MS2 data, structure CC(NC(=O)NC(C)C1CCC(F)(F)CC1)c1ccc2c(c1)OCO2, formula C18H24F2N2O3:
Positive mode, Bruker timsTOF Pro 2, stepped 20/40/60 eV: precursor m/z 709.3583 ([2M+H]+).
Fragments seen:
- high, 30-100%: 149.0604
- mid, 5-30%: 187.1246	207.1309
- low, 0-5%: 119.0493	144.1189	233.1467
CCS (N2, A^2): 262.4
